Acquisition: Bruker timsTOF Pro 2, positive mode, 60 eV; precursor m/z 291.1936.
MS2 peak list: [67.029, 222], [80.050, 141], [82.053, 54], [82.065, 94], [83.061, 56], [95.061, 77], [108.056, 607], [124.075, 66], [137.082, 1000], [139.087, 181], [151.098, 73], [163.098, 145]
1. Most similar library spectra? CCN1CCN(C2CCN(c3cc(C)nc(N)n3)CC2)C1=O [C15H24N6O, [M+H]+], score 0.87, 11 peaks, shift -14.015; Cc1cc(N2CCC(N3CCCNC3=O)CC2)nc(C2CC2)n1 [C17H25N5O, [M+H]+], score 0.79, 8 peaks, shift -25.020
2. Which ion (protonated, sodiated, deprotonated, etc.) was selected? [M+H]+
3. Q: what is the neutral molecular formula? C14H22N6O
4. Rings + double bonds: 7
5. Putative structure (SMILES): Cc1cc(N2CCC(N3CCN(C)C3=O)CC2)nc(N)n1
